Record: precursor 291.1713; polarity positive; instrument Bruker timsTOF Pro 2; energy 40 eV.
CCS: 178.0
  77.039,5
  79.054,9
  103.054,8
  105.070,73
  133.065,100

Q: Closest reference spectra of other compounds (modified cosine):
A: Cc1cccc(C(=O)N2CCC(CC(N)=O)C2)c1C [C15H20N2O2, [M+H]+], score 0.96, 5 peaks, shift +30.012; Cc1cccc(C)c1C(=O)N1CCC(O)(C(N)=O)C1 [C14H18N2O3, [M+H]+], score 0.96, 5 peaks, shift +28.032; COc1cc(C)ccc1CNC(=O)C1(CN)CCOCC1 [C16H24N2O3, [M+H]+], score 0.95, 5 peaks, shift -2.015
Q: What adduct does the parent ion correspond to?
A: [M+H]+
Q: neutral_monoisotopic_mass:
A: 290.1630
Q: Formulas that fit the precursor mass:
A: C14H27O4P (-2.3 ppm), C16H22N2O3 (+3.4 ppm), C14H24F2N2S (+4.1 ppm), C16H22F4 (-6.0 ppm), C11H22F4N2O2 (+7.9 ppm); 16 CHNOPSFCl formulas within 10 ppm
Q: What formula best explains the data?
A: C16H22N2O3
Q: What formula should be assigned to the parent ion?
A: C16H23N2O3+
Q: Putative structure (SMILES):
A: Cc1cc(C)cc(C(=O)N2CCN(CCC(=O)O)CC2)c1
